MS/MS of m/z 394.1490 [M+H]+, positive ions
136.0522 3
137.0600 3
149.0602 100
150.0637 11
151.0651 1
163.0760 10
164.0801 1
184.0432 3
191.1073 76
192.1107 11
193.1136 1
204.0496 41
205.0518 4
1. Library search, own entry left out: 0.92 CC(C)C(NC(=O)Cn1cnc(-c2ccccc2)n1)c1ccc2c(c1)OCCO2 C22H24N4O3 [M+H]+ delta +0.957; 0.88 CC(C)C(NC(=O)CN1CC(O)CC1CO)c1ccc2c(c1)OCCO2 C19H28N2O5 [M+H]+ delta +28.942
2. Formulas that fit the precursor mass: C18H18F3N5O2 (+1.2 ppm), C18H26F3NOS2 (+2.4 ppm), C10H22F3N7O4S (+2.8 ppm), C13H19ClF3N9 (+3.4 ppm), C19H27Cl2F2NO (-5.2 ppm); 117 CHNOPSFCl formulas within 10 ppm
3. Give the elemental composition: C18H18F3N5O2
4. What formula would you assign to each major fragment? 204.0496 C6H5F3N5+; 191.1073 C12H15O2+; 149.0602 C9H9O2+
5. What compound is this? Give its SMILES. CC(C)C(Nc1ccc2nnc(C(F)(F)F)n2n1)c1ccc2c(c1)OCCO2
6. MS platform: Bruker timsTOF Pro 2
7. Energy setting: 40 eV
8. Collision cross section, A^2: 192.6
